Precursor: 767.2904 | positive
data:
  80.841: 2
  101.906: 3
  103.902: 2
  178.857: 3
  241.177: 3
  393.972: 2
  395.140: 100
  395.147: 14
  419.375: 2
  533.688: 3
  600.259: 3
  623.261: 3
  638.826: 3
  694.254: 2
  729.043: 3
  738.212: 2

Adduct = [2M+Na]+
Formula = C18H18F2N6O
Instrument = Bruker timsTOF Pro 2
Collision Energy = 60 eV
Ccs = 265.2
